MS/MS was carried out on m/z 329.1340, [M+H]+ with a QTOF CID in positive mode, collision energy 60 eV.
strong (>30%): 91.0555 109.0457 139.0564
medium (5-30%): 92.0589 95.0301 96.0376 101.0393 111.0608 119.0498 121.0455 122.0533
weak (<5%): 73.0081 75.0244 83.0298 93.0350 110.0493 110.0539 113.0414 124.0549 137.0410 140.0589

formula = C15H21FN2O3S
smiles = CC(NC(=O)NCC1CCC1)c1ccc(S(C)(=O)=O)c(F)c1
name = 3-(cyclobutylmethyl)-1-[1-(3-fluoro-4-methanesulfonylphenyl)ethyl]urea
